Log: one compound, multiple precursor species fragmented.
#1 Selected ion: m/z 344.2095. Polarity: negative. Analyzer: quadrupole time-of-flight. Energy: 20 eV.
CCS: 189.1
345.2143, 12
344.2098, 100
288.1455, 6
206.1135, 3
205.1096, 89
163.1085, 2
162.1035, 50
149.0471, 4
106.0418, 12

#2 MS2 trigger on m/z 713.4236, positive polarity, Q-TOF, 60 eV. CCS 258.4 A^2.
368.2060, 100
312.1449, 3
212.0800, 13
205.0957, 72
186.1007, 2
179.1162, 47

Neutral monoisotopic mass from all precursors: 345.2168 from 344.2095 as [M-H]-; 345.2172 from 713.4236 as [2M+Na]+.
Question: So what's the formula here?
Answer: C18H27N5O2
Question: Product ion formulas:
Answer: from the [M-H]- precursor, 288.1455 C14H18N5O2-, 205.1096 C10H13N4O-, 162.1035 C9H12N3-, 149.0471 C6H5N4O-, 106.0418 C5H4N3-
Question: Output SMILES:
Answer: CC(C)(C)n1cc(C#N)cc1NC(=O)NCCC(=O)N1CCCCC1
